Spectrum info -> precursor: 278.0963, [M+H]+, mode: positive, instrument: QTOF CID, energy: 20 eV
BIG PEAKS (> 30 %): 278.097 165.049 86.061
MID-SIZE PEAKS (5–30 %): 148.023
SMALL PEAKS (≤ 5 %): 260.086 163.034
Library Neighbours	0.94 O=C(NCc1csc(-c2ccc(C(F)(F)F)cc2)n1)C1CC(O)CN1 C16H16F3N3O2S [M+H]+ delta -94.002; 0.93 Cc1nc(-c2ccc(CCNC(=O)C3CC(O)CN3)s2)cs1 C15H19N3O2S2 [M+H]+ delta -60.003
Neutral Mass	277.0885
Candidate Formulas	C13H15N3O2S (+1.9 ppm), C10H14ClF2N5 (-5.6 ppm), C10H13F2N3O4 (+5.8 ppm), C15H16ClNO2 (+7.5 ppm); 31 CHNOPSFCl formulas within 10 ppm
Formula	C13H15N3O2S
Rdbe	8
Name	N-[(1,3-benzothiazol-2-yl)methyl]-4-hydroxypyrrolidine-2-carboxamide
Smiles	O=C(NCc1nc2ccccc2s1)C1CC(O)CN1
